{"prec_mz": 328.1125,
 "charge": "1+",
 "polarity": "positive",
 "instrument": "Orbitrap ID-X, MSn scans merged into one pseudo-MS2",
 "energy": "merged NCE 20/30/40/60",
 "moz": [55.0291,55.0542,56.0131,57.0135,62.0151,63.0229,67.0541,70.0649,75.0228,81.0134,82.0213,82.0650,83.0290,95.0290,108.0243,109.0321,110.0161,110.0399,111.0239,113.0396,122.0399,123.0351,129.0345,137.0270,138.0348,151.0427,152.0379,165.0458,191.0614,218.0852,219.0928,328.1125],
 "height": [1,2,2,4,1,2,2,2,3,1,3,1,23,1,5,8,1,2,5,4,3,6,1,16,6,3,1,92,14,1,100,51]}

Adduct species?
[M+H]+
Assigned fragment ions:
219.0928 C12H12FN2O+; 191.0614 C10H8FN2O+; 165.0458 C8H6FN2O+; 138.0348 C7H5FNO+; 123.0351 C6H4FN2+
MolecularFormula:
C14H18FN3O3S
SMILES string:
CN(C1CCN(c2nc3ccc(F)cc3o2)CC1)S(C)(=O)=O
